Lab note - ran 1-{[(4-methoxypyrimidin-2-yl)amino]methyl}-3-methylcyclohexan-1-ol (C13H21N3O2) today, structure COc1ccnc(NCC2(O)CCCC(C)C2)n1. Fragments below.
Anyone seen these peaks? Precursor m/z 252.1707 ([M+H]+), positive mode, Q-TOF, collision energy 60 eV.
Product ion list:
mass = [67.055,70.030,77.040,79.055,81.071,82.030,94.041,109.040]
rel = [0.15,0.19,0.13,0.22,0.21,0.13,0.28,1.00]
